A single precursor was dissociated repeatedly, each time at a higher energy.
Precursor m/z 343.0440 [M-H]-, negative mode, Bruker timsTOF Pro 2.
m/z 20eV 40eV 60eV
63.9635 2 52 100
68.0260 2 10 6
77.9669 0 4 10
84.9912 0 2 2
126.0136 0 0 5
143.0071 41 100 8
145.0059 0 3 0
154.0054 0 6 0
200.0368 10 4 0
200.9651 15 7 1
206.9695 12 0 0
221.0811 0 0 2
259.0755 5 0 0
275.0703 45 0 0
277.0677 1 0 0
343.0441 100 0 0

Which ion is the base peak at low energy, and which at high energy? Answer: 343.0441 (C13H13ClFN4O2S-) and 63.9635 (O2S-), respectively.
Which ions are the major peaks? 206.9695 C7H5ClFO2S-; 143.0071 C7H5ClF-; 77.9669 NO2S-; 63.9635 O2S-
Determine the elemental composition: C13H14ClFN4O2S
Best-matching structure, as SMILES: O=S(=O)(Cc1cc(Cl)ccc1F)NC1CCCn2ncnc21
Structure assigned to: 1-(5-chloro-2-fluorophenyl)-N-{5H,6H,7H,8H-[1,2,4]triazolo[1,5-a]pyridin-8-yl}methanesulfonamide
